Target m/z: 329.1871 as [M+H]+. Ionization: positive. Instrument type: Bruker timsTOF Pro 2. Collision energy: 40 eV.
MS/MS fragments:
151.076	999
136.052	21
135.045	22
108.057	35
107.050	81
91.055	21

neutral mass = 328.1787
precursor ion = C19H25N2O3+
fragments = 151.076 C9H11O2+; 108.057 C7H8O+; 107.050 C7H7O+
diagnostic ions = 107.050 = hydroxybenzyl; 91.055 = benzyl/tropylium
formula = C19H24N2O3
rdbe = 9
groups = methoxy; urea; benzene ring
smiles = COc1ccc(CN(C)C(=O)NCCc2ccccc2)cc1OC
